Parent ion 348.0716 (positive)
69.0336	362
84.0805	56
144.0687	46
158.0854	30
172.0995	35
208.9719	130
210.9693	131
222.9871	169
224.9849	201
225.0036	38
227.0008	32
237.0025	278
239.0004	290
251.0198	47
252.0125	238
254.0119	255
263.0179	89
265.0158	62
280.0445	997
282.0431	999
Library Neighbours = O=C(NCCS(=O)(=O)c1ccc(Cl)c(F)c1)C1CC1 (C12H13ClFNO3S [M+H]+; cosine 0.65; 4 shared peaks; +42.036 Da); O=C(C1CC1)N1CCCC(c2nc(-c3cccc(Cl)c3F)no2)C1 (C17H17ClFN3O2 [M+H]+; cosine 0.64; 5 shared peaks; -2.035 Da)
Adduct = [M+H]+
Formula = C16H18BrN3O
Fragments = 280.0445 C12H15BrN3+, 252.0125 C10H11BrN3+, 237.0025 C10H10BrN2+, 222.9871 C9H8BrN2+, 69.0336 C4H5O+
Smiles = N#Cc1cc(Br)ccc1N1CCCN(C(=O)C2CC2)CC1
Name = 5-bromo-2-(4-cyclopropanecarbonyl-1,4-diazepan-1-yl)benzonitrile
Instrument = Bruker timsTOF Pro 2
Collision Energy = 40 eV
Ccs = 169.4
